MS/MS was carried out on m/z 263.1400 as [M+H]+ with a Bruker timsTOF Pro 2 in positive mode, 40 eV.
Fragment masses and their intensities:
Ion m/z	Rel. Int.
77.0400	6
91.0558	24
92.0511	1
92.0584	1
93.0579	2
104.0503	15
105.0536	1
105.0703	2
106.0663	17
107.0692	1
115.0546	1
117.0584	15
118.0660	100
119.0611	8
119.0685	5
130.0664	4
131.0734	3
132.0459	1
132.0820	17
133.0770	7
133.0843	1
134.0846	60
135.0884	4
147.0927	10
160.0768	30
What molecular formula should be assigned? C14H18N2O3
Output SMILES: c1ccc(N2CC(NCC(=O)OCC)CC2=O)cc1
